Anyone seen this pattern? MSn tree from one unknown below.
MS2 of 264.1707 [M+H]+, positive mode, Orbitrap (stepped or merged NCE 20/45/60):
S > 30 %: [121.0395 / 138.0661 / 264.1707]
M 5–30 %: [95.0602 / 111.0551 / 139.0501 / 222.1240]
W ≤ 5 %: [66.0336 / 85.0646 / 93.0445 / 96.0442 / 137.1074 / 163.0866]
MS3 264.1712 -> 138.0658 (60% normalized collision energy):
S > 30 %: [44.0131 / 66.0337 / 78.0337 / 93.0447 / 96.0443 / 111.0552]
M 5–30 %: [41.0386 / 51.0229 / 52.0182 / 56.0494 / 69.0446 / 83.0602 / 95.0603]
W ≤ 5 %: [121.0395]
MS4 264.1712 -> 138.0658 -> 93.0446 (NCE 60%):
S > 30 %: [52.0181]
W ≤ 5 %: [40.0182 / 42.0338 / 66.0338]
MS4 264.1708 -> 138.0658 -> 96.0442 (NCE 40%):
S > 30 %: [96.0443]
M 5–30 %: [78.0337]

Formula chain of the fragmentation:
C14H22N3O2+ -(C8H14O)-> C6H8N3O+ -(CH3NO)-> C5H5N2+
C14H22N3O2+ -(C8H14O)-> C6H8N3O+ -(CH2N2)-> C5H6NO+
{"formula": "C14H21N3O2", "smiles": "CC(C)Nc1ccc(C(=O)NC2(C)CCOC2)cn1", "name": "N-(3-methyloxolan-3-yl)-6-[(propan-2-yl)amino]pyridine-3-carboxamide"}
